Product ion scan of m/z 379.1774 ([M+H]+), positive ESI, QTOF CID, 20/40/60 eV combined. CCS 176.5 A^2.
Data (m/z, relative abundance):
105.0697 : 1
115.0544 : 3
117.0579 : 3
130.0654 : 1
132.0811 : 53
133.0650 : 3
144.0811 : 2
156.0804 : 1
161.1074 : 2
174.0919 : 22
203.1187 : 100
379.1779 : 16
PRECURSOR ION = C21H23N4O3+
FRAGMENTS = 203.1187 C12H15N2O+; 174.0919 C11H12NO+; 132.0811 C9H10N+; 117.0579 C8H7N+; 115.0544 C9H7+
FORMULA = C21H22N4O3
RDBE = 13
SMILES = COc1ccccc1-c1nnc(CN2CCc3c(cccc3NC(C)=O)C2)o1
